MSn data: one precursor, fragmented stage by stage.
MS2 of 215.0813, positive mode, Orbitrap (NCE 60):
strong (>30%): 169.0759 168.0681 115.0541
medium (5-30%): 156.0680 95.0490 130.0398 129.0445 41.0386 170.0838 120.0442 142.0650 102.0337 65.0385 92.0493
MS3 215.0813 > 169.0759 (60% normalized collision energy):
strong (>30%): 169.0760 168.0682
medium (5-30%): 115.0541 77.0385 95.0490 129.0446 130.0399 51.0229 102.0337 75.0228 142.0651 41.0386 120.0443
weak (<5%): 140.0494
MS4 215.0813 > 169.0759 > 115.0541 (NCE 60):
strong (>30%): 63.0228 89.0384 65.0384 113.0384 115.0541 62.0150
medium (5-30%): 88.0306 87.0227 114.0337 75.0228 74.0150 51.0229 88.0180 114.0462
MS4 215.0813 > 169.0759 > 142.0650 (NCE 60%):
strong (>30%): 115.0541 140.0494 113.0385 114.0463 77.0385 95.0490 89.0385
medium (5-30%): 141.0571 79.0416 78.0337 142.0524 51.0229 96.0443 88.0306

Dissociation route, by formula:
C12H11N2O2+ -(CH2O2)-> C11H9N2+ -(C2H2N2)-> C9H7+
C12H11N2O2+ -(CH2O2)-> C11H9N2+ -(CHN)-> C10H8N+
- How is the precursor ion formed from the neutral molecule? [M+H]+
- Give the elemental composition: C12H10N2O2
- Can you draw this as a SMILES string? O=C(O)c1nc2ccccc2nc1C1CC1
